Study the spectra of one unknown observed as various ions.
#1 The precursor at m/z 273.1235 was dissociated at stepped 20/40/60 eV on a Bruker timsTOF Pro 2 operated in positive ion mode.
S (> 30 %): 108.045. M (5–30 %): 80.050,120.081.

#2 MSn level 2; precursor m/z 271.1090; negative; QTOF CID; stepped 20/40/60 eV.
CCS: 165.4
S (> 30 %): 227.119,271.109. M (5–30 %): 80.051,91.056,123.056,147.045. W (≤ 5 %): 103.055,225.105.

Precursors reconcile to 272.1162 from 273.1235 as [M+H]+; 272.1163 from 271.1090 as [M-H]-.
Formula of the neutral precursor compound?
C15H16N2O3
Fragment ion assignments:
from the [M+H]+ precursor, 120.081 C8H10N+, 108.045 C6H6NO+, 80.050 C5H6N+
SMILES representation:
c1ccn(C)c1C(=O)NC(Cc1ccccc1)C(=O)O
